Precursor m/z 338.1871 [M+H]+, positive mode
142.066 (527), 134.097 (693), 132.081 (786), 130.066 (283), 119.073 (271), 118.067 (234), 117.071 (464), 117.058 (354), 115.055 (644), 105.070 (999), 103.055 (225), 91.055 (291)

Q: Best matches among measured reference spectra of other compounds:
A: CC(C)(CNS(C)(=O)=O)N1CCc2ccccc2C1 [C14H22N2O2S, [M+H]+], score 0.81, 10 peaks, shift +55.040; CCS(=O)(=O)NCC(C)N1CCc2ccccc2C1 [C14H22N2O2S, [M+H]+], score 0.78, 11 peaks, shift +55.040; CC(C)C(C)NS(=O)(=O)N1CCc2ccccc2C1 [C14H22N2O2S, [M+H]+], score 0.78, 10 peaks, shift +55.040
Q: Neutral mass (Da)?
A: 337.1790
Q: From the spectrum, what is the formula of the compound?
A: C20H23N3O2
Q: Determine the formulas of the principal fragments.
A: 134.097 C9H12N+, 132.081 C9H10N+, 105.070 C8H9+
Q: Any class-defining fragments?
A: 91.055 = benzyl/tropylium
Q: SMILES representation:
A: CNC(=O)c1cccc(CCNC(=O)N2CCc3ccccc3C2)c1
Q: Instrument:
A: Bruker timsTOF Pro 2
Q: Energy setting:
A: 60 eV
Q: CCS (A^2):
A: 171.9
